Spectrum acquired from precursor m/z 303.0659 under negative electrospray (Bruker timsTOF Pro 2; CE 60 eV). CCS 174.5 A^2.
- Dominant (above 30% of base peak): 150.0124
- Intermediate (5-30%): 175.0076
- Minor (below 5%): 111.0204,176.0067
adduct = [M-H]-
formula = C14H13ClN4O2
fragments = 175.0076 C9H4ClN2-, 150.0124 C8H5ClN-
name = 3-chloro-N-[1-(3-methyl-1,2,4-oxadiazol-5-yl)ethyl]-1H-indole-2-carboxamide
smiles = c12ccccc1c(Cl)c(C(=O)NC(C)c1nc(C)no1)[nH]2
